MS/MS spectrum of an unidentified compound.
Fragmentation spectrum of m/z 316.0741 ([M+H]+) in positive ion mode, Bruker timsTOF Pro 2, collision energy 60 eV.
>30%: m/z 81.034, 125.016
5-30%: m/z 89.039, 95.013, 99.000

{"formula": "C17H14ClNO3", "smiles": "O=C(c1ccco1)N(Cc1ccc(Cl)cc1)Cc1ccco1"}
